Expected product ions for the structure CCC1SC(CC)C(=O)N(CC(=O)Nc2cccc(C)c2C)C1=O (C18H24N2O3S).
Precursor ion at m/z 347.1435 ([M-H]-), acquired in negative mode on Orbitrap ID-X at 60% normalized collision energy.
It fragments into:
mass_to_charge = { 41.998,73.012,98.991,101.007,109.053,115.059,120.082,122.025,130.033,136.077,137.048,138.093,143.054,151.064,152.072,166.088,175.088,177.104,203.083,289.066 };
h = { 271,103,39,52,39,55,153,64,50,58,690,51,99,40,999,193,92,160,58,58 };
ion = ["CNO-","C3H5S-","C4H3OS-","C4H5OS-","C6H7NO-","C6H11S-","C8H10N-","C6H4NO2-","C5H8NOS-","C8H10NO-","C7H7NO2-","C8H12NO-","C7H11OS-","C8H9NO2-","C8H10NO2-","C9H12NO2-","C10H11N2O-","C10H13N2O-","C11H11N2O2-","C14H13N2O3S-"]
